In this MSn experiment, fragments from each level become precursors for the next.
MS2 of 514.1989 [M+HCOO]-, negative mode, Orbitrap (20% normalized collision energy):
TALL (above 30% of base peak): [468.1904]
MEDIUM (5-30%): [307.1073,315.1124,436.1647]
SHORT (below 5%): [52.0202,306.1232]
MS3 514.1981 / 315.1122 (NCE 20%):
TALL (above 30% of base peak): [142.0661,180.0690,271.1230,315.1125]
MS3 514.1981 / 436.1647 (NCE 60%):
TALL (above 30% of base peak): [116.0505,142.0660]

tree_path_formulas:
C29H28N3O6-, minus C9H13NO4 gives C20H15N2O2-
C29H28N3O6-, minus C2H6O3 gives C27H22N3O3-
{"formula": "C28H27N3O4", "smiles": "COC(=O)C(Cc1ccccc1)NC(=O)C(Cc1c[nH]c2ccccc12)NC(=O)c1ccccc1"}
